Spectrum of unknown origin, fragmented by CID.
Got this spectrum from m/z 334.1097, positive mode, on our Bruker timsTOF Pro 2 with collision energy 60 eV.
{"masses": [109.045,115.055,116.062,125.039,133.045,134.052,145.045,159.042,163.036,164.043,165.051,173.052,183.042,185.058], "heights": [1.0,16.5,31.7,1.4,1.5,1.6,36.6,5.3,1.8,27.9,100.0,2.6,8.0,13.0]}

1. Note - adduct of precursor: [M+H]+
2. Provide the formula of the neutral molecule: C15H18F3NO2S
3. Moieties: amide; benzene ring; trifluoromethyl
4. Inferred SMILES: CC(CNC(=O)C1(c2cccc(C(F)(F)F)c2)CC1)S(C)=O
